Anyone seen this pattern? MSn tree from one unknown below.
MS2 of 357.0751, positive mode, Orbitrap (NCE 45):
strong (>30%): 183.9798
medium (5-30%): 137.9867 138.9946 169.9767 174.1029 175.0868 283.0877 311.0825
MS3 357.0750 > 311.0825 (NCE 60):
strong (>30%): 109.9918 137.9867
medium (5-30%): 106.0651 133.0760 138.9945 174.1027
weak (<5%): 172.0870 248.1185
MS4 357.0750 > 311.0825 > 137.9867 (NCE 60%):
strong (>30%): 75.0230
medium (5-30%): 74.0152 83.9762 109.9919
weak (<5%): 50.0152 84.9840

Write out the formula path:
C17H14ClN4O3+ -(NO2)-> C17H14ClN3O+ -(C10H11N3)-> C7H3ClO+
adduct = [M+H]+
formula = C17H13ClN4O3
smiles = Cc1cc(NC(=O)c2cc([N+](=O)[O-])ccc2Cl)n(-c2ccccc2)n1
